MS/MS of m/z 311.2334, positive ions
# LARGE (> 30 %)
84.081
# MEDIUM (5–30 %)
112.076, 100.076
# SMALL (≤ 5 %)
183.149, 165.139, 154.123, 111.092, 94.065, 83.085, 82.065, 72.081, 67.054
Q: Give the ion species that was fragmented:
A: [M+H]+
Q: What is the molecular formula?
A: C17H30N2O3
Q: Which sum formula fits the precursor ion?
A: C17H31N2O3+
Q: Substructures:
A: amide; alcohol; piperidine
Q: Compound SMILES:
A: CCC(C)(C)C(O)C(=O)N1CCCC(C(=O)NCC2CC2)C1
Q: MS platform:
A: Bruker timsTOF Pro 2
Q: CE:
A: 60 eV
Q: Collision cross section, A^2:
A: 177.5
